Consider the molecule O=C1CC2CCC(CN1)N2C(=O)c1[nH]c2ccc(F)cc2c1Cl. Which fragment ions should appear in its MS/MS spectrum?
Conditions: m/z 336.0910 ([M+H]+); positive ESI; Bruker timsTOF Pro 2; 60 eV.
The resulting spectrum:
# mass/charge	I
67.042	4
77.039	12
79.054	9
80.049	8
81.033	4
82.065	53
96.080	4
99.092	25
125.071	5
140.990	100
168.001	92
182.017	6
195.996	40
